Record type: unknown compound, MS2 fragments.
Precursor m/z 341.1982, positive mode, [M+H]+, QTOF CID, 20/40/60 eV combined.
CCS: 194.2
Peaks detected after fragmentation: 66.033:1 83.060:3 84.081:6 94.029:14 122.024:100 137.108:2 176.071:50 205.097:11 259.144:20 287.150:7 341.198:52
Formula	C19H24N4O2
Groups	amide, pyridine, piperidine, imidazole
Smiles	Cc1nccn1C1CCCN(C(=O)c2ccc(OCC3CC3)nc2)C1
